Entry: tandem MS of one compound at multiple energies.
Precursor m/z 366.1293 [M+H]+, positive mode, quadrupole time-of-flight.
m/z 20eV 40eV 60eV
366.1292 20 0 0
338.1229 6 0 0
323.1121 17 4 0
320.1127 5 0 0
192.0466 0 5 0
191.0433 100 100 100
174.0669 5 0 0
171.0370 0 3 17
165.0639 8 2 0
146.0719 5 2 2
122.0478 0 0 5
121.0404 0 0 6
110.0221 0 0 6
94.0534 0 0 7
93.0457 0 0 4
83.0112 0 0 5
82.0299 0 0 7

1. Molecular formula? C15H14F3N7O
2. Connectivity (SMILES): Cc1nn(CC(F)(F)F)cc1C(=O)Nc1cccc(-n2nnnc2C)c1
